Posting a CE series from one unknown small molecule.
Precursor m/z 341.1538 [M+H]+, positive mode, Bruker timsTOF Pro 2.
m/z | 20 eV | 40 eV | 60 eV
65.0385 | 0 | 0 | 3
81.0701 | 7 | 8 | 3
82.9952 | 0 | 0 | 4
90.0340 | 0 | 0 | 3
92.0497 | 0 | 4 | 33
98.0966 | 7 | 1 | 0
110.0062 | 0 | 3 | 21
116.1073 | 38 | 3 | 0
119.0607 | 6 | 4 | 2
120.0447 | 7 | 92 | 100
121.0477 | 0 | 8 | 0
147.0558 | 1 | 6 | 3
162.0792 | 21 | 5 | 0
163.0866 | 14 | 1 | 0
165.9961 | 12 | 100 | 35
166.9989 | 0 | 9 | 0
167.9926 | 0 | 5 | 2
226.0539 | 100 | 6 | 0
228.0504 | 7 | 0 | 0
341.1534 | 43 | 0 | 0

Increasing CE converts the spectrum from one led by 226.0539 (C10H12NO3S+) to one led by 120.0447 (C7H6NO+).
FRAGMENTS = 226.0539 C10H12NO3S+; 165.9961 C7H4NO2S+; 163.0866 C9H11N2O+; 162.0792 C9H10N2O+; 120.0447 C7H6NO+; 116.1073 C6H14NO+; 110.0062 C5H4NS+; 92.0497 C6H6N+
FORMULA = C16H24N2O4S
SMILES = CC1(C)C(O)CC1NC(=O)c1ccccc1NS(=O)(=O)CCC
